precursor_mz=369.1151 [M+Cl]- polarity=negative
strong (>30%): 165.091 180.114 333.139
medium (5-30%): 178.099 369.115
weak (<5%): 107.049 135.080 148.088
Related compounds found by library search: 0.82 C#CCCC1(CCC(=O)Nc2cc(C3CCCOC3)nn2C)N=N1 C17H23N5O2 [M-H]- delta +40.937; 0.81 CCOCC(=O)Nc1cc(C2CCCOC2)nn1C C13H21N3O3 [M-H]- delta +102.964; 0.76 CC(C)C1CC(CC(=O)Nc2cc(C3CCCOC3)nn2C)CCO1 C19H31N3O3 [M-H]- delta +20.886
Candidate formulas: C10H25Cl2FN6O (+1.8 ppm), C16H22N4O2S (-1.9 ppm), C8H24ClFN8OS (-2.8 ppm), C16H19F5N2 (-3.4 ppm); 27 CHNOPSFCl formulas within 5 ppm
Which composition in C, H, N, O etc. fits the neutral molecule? C16H22N4O2S
Can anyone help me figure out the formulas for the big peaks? 333.139 C16H21N4O2S-; 180.114 C9H14N3O-; 178.099 C9H12N3O-
Proposed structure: CC(NC(=O)Nc1cc(C2CCCOC2)nn1C)c1cccs1
Which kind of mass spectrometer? Orbitrap ID-X, MSn scans merged into one pseudo-MS2
CE: NCE 15/20/40/60 merged
